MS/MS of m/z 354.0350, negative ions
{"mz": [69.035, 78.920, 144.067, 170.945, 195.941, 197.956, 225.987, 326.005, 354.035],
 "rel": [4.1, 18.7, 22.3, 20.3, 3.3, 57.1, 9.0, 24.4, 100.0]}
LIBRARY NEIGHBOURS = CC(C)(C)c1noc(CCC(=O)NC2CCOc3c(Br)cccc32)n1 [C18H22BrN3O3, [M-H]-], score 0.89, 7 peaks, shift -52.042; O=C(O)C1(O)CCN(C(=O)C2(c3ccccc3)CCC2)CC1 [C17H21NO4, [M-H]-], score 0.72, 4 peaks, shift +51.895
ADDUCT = [M-H]-
NEUTRAL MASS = 355.0419
FORMULA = C15H18BrNO4
NEUTRAL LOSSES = C2H4 (ethylene) to 326.005
DIAGNOSTIC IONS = 78.920 = bromide
SMILES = c1ccc(Br)c2c1C(NC(=O)C1(O)CCOCC1)CCO2
NAME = N-(8-bromo-3,4-dihydro-2H-1-benzopyran-4-yl)-4-hydroxyoxane-4-carboxamide
INSTRUMENT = Bruker timsTOF Pro 2
COLLISION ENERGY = stepped 20/40/60 eV
CCS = 174.7
